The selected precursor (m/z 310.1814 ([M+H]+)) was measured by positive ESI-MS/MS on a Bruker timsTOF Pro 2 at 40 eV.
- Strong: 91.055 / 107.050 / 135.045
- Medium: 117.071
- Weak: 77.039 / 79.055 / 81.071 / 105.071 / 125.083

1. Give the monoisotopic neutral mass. 309.1729
2. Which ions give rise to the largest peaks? 135.045 C8H7O2+, 117.071 C9H9+, 107.050 C7H7O+, 91.055 C7H7+
3. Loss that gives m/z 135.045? C12H17N
4. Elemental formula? C20H23NO2
5. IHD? 10
6. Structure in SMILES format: N(Cc1ccc(C(=O)O)cc1)C1CCC(Cc2ccccc2)C1
